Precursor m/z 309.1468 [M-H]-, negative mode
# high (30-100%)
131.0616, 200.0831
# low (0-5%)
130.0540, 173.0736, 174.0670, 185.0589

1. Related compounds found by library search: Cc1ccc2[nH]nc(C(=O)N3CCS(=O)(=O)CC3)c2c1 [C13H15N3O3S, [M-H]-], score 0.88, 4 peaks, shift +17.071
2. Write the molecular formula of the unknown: C16H18N6O
3. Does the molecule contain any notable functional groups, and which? amide, benzene ring, pyrazole
4. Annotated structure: CCc1nnc2n1CCN(C(=O)c1cc(C)cc3c[nH]nc13)C2
5. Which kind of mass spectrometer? Bruker timsTOF Pro 2
6. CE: 40 eV
7. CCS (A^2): 187.2
